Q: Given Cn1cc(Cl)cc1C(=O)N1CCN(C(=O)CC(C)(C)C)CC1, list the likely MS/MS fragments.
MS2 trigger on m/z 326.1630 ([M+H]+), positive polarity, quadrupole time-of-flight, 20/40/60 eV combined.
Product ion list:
78.034 <67> [C5H4N+]
79.041 <28> [C5H5N+]
87.000 <69>
99.080 <56> [C6H11O+]
113.071 <81> [C5H9N2O+]
114.011 <117> [C5H5ClN+]
142.006 <999> [C6H5ClNO+]
211.145 <45> [C11H19N2O2+]
228.090 <480> [C10H15ClN3O+]
326.162 <46> [C16H25ClN3O2+]
